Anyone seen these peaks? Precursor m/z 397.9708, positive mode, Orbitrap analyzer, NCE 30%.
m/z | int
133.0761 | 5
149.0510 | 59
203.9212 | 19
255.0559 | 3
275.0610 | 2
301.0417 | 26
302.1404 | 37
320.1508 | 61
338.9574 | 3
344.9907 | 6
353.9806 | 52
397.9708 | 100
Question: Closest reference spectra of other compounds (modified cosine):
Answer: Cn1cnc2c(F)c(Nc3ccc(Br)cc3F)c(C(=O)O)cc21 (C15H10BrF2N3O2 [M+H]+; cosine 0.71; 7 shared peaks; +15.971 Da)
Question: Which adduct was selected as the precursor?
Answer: [M+H]+
Question: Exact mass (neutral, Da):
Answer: 396.9629
Question: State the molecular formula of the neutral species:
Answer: C15H10BrClFN3O2
Question: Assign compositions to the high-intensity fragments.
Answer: 353.9806 C14H11BrClFN3+; 344.9907 C15H9BrFN3O+; 301.0417 C15H9ClFN3O+; 203.9212 C6H4BrClN+; 149.0510 C8H6FN2+
Question: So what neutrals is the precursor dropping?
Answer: CO2 (carbon dioxide) to 353.9806
Question: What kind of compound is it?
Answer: Benzoic acids and derivatives
Question: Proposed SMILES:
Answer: Cn1cnc2c(F)c(Nc3ccc(Br)cc3Cl)c(C(=O)O)cc21
